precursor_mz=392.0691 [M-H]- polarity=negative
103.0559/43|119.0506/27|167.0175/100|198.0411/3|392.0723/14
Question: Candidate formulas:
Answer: C22H16ClNO4 (-1.0 ppm), C18H14F3N3O2S (+1.3 ppm), C20H12F5NO2 (-6.2 ppm), C20H13ClFN5O (-7.4 ppm); 179 CHNOPSFCl formulas within 10 ppm
Question: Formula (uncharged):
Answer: C18H14F3N3O2S
Question: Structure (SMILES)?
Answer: O=S(=O)(Nc1cnn(-c2ccccc2)c1C(F)(F)F)c1ccc(C=C)cc1
Question: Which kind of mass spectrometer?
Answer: Bruker timsTOF Pro 2
Question: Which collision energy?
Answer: 40 eV
Question: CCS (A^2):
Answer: 186.7
